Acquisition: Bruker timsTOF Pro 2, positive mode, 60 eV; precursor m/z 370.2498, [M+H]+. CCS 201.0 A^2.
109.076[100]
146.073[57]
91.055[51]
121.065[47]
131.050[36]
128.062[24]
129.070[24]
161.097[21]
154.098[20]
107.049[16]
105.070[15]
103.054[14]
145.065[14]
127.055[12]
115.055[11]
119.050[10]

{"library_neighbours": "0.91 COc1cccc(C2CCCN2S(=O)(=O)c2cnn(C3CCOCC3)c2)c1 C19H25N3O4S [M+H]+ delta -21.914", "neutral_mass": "369.2416", "formula": "C22H31N3O2", "precursor_ion": "C22H32N3O2+", "diagnostic_ions": "91.055 = benzyl/tropylium", "smiles": "COc1ccc(C(NC(=O)Cc2c(C)nn(CC(C)C)c2C)C2CC2)cc1"}
